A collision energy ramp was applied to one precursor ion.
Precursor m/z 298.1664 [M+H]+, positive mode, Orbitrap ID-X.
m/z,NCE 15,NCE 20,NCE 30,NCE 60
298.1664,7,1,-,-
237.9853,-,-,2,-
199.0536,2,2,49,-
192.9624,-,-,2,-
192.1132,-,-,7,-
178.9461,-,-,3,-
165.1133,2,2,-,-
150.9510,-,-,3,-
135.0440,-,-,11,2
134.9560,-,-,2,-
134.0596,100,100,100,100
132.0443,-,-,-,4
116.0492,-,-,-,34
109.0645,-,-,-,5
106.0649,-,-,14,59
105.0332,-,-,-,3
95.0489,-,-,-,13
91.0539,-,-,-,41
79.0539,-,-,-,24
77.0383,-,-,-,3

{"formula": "C16H19N5O", "smiles": "CNc1ccccc1C(=O)N1CCN(c2cnccn2)CC1"}
